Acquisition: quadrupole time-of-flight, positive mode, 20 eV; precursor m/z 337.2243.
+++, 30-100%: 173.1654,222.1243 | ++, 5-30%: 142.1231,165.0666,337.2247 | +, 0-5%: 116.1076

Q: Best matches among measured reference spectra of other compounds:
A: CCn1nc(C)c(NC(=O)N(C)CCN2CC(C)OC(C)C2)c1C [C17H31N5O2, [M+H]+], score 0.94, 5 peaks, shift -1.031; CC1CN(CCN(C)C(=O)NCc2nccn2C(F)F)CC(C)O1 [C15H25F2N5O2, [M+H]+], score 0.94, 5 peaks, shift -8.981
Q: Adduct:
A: [M+H]+
Q: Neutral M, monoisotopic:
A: 336.2161
Q: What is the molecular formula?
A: C17H28N4O3
Q: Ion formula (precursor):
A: C17H29N4O3+
Q: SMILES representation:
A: c1cc(OC)nc(C)c1NC(=O)N(C)CCN1CC(C)OC(C)C1
